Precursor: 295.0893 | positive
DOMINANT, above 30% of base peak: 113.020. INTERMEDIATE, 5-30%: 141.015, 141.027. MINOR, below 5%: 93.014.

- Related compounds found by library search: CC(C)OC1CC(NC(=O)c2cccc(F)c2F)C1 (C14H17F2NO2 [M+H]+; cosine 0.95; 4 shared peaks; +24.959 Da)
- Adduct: [M+H]+
- Monoisotopic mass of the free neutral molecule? 294.0816
- MolecularFormula: C14H12F2N2O3
- Assigned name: N-cyclopropyl-N-(2,5-dioxopyrrolidin-3-yl)-3,4-difluorobenzamide
- Which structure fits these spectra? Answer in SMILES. O=C1CC(N(C(=O)c2ccc(F)c(F)c2)C2CC2)C(=O)N1
- Instrument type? Bruker timsTOF Pro 2
- Which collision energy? 60 eV
- CCS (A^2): 159.4
